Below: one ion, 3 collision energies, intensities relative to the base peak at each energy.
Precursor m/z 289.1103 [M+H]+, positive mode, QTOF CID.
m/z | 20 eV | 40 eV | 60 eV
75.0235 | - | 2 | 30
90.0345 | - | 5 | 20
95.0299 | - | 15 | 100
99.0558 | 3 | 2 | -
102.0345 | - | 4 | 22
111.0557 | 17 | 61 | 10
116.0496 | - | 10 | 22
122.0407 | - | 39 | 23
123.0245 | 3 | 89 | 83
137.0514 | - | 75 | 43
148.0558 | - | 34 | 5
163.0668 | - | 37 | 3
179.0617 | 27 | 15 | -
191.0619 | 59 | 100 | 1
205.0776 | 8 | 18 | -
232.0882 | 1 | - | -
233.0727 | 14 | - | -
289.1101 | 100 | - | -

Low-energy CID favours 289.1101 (C14H14FN4O2+), whereas high-energy CID favours 95.0299 (C6H4F+).
Provide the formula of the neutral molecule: C14H13FN4O2. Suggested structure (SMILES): Cc1noc(CCCc2nnc(-c3ccccc3F)o2)n1.
